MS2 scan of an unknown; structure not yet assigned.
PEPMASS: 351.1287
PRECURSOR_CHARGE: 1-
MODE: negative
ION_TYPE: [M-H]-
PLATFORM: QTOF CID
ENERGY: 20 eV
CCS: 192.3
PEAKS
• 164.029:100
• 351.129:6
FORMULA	C19H20N4OS
SMILES	Cn1cc(-c2ncc(C(=O)NC3CCCC3c3ccccc3)s2)cn1
